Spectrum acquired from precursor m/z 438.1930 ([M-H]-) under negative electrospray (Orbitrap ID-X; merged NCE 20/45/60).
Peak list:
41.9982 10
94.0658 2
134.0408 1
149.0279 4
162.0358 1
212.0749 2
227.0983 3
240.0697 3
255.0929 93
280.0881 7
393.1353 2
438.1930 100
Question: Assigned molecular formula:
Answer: C23H26FN5O3
Question: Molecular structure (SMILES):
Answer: Cc1[nH]c(C=C2C(=O)Nc3ccc(F)cc32)c(C)c1C(=O)NC1CCN(C(=O)N(C)C)C1
Question: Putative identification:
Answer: Vorolanib
